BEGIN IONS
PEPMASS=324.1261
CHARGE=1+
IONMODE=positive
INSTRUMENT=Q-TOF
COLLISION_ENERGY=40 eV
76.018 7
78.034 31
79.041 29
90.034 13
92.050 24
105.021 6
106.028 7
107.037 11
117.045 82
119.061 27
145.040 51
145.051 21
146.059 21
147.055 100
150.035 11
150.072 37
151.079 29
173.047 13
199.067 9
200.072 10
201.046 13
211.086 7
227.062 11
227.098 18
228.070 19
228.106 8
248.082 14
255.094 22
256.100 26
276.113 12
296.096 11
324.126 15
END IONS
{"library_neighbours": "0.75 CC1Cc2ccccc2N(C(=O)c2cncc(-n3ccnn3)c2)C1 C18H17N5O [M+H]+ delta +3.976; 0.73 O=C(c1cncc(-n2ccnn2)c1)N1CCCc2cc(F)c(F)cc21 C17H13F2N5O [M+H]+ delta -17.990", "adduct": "[M+H]+", "neutral_mass": "323.1182", "formula": "C17H14FN5O", "smiles": "O=C(c1cncc(-n2ccnn2)c1)N1CCCc2ccc(F)cc21"}
